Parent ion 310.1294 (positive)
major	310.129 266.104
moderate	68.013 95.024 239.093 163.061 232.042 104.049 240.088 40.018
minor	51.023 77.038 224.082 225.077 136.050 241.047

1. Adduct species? [M+H]+
2. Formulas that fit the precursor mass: C16H15N5O2 (-1.5 ppm), C8H17ClFN9O (-2.4 ppm), C15H19NO6 (+2.9 ppm), C13H24FNO2S2 (-3.6 ppm), C10H21Cl2N7 (-4.6 ppm); 15 CHNOPSFCl formulas within 5 ppm
3. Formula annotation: C16H15N5O2
4. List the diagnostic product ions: 77.038 = phenyl
5. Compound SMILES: O=c1nc(-c2ccccc2)[nH]c2nc(N3CCOCC3)ncc12
6. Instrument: Orbitrap ID-X, MSn scans merged into one pseudo-MS2
7. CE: merged NCE 20/40/60
